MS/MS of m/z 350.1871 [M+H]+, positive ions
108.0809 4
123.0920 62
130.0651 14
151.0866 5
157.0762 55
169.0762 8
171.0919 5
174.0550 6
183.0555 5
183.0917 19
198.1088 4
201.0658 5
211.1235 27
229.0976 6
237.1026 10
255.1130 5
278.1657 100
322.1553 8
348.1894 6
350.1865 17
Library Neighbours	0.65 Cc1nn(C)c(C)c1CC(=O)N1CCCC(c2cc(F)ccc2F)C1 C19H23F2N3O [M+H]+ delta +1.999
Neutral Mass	349.1790
Formula	C21H23N3O2
Fragments	278.1657 C18H20N3+; 211.1235 C14H15N2+; 183.0917 C12H11N2+; 157.0762 C10H9N2+; 123.0920 C7H11N2+
Smiles	CCOC(=O)c1cnc2ccccc2c1N1CCC(n2cccc2)CC1
Instrument	Bruker timsTOF Pro 2
Collision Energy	40 eV
Ccs	187.6
